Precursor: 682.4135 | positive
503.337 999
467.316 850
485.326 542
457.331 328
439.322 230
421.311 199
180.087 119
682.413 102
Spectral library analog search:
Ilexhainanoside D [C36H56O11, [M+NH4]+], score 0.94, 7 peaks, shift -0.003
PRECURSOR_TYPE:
[M+NH4]+
Molecular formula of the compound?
C36H56O11
Precursor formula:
C36H60NO11+
Fragment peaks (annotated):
503.337 C30H47O6+, 485.326 C30H45O5+, 467.316 C30H43O4+, 457.331 C29H45O4+, 439.322 C29H43O3+
Into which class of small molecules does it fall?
Terpene glycosides
Biosynthetic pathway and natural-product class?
Terpenoids / Triterpenoids / Ursane and Taraxastane triterpenoids
Deduced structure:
CC1CCC2(C(=O)OC3OC(CO)C(O)C(O)C3O)CCC3(C)C(=CCC4C5(C)CCC(O)C(C)(C(=O)O)C5CCC43C)C2C1(C)O
Putative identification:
Ilexsaponin A1
Reported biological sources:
Ilex pubescens, Ilex rotunda, Ilex pernyi, Ilex macropoda and 5 more
Instrument:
Orbitrap ID-X
CE:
15% (normalized)
